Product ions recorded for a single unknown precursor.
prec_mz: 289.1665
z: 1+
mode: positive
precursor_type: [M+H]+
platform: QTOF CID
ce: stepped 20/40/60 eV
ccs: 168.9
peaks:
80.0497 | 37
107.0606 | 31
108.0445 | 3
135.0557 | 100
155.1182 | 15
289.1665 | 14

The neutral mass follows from [M+H]+ as 289.1665 - 1.0073 = 288.1592 Da.
We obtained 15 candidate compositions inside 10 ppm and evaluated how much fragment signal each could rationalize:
C15H20N4O2 +2.1 ppm, 100%
C10H21ClN8 +5.0 ppm, 90%
C8H17FN10O +7.4 ppm, 100%
Result: C15H20N4O2 (+2.1 ppm, RDBE 8). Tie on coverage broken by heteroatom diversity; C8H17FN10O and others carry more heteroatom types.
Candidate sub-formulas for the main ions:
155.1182 C8H15N2O+, loss of C7H6N2O
135.0557 C7H7N2O+, loss of C8H14N2O
108.0445 C6H6NO+, loss of C9H15N3O
107.0606 C6H7N2+, loss of C9H14N2O2
80.0497 C5H6N+, loss of C10H15N3O2
Give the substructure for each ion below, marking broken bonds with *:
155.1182 *N1CCCC2C(=O)N(C)CC21
135.0557 *C(=O)c1c[nH]nc1C1CC1
108.0445 *CC1C(=O)N(C)CC1*
107.0606 *c1c[nH]nc1C1CC1
The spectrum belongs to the C15H20N4O2 compound CN1CC2C(CCCN2C(=O)c2c[nH]nc2C2CC2)C1=O.
